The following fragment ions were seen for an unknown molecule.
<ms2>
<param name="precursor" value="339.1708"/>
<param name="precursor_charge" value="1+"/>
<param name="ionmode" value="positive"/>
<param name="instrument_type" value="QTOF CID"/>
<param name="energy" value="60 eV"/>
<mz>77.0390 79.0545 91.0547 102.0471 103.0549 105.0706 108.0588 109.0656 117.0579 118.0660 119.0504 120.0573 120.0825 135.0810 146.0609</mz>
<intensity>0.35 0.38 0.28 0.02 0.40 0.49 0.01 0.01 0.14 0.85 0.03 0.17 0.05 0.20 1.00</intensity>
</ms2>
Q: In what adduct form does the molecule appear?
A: [M+H]+
Q: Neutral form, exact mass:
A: 338.1630
Q: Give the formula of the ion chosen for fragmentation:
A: C20H23N2O3+
Q: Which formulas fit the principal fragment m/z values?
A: 146.0609 C9H8NO+, 118.0660 C8H8N+, 105.0706 C8H9+
Q: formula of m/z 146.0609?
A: C9H8NO+
Q: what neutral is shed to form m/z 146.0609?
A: C11H15NO2
Q: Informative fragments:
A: 91.0547 = benzyl/tropylium; 77.0390 = phenyl
Q: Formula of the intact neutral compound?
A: C20H22N2O3
Q: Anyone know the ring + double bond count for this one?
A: 11
Q: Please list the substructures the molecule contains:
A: amide; methoxy; benzene ring
Q: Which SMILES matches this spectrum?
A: COc1ccc(CCNC(=O)c2ccc3c(c2)CCN3C(C)=O)cc1
